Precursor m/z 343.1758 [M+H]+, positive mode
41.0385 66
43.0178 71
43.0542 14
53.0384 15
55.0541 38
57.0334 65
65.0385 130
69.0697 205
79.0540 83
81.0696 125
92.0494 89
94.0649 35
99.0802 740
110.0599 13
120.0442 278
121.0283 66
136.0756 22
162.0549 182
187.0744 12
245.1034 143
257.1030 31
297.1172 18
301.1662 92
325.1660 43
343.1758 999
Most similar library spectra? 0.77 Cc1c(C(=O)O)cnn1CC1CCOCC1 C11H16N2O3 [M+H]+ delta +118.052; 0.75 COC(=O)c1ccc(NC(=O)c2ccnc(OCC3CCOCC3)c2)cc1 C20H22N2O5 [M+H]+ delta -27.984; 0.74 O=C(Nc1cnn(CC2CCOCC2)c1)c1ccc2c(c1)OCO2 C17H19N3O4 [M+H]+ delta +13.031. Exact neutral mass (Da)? 342.1692. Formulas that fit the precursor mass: C10H26N6O5S (0.0 ppm), C18H22N4O3 (-1.9 ppm), C18H25ClF2N2 (+3.2 ppm), C15H31FO3S2 (-3.9 ppm), C12H27ClN4O5 (+4.5 ppm); 26 CHNOPSFCl formulas within 5 ppm. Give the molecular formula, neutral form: C18H22N4O3. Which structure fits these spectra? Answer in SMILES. CC(=O)Nc1ccc(C(=O)Nc2cnn(CC3CCOCC3)c2)cc1. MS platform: Orbitrap ID-X, MSn scans merged into one pseudo-MS2. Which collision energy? NCE 20/30/40/45/60 merged.
